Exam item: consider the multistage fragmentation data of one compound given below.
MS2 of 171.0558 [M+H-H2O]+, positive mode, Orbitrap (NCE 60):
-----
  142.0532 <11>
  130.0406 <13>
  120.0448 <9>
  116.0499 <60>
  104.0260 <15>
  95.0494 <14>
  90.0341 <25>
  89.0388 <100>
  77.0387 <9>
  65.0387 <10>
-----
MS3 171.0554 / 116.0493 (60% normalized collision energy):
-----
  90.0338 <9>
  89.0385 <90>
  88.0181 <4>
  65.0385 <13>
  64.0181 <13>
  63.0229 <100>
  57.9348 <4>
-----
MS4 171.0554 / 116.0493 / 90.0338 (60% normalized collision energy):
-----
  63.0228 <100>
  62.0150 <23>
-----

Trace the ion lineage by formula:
C10H7N2O+, minus C2HNO gives C8H6N+, minus C2H2 gives C6H4N+
FORMULA: C10H8N2O2
NAME: 2-(1H-pyrazol-1-yl)benzoic acid
SMILES: c1ccn(-c2ccccc2C(=O)O)n1
